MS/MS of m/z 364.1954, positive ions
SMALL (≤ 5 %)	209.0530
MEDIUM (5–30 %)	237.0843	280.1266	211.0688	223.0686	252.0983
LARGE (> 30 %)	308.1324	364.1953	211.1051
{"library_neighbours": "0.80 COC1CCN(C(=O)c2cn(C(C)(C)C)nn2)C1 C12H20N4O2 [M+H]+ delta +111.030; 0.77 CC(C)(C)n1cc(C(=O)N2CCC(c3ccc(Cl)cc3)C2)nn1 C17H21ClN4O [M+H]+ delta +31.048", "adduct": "[M+H]+", "neutral_mass": "363.1871", "candidate_formulas": "C15H24F3N5O2 (-0.2 ppm), C18H23F2N5O (+2.9 ppm), C15H30ClN5OS (+6.0 ppm), C17H25N5O4 (-7.0 ppm); 37 CHNOPSFCl formulas within 10 ppm", "formula": "C18H23F2N5O", "smiles": "CC(C)(C)n1cc(C(=O)N2CCCN(c3ccc(F)c(F)c3)CC2)nn1", "instrument": "Bruker timsTOF Pro 2", "collision_energy": "20 eV", "ccs": "185.0"}
